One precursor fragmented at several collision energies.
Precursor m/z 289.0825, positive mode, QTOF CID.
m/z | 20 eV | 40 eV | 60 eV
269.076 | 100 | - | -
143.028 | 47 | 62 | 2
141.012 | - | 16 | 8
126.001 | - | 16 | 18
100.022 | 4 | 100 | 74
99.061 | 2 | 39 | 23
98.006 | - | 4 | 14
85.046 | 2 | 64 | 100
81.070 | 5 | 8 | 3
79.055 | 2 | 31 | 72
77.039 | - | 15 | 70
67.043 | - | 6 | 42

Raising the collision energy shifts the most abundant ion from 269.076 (C12H14FN2O2S+) to 85.046 (C5H6F+).
- Identify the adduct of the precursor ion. [M+H]+
- Which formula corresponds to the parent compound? C12H14F2N2O2S
- Predicted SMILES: NC(=O)c1cc(NC(=O)CC2CCCC2(F)F)cs1
